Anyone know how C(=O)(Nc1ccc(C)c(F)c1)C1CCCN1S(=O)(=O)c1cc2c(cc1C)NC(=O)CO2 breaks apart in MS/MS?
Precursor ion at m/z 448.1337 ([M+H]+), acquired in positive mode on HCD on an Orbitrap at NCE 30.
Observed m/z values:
70.0651:29, 226.0181:100, 295.0764:80
